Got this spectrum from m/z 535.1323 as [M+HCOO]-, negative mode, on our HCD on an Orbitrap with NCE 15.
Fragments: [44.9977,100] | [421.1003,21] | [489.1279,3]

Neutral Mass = 490.1345
Candidate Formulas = C22H26N4O5S2 (-0.7 ppm), C21H30O9S2 (+2.0 ppm), C30H19F5O (-3.1 ppm), C17H21F3N8O4S (-3.6 ppm), C33H18N2O3 (+4.8 ppm); 218 CHNOPSFCl formulas within 5 ppm
Formula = C22H26N4O5S2
Fragments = 489.1279 C22H25N4O5S2-, 421.1003 C18H21N4O4S2-
Groups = amide, sulfonamide, piperidine, furan, thiophene
Smiles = C1CC(C(=O)NCc2ccc(C)o2)CCN1S(=O)(=O)c1cc(-c2noc(C3CC3)n2)sc1C
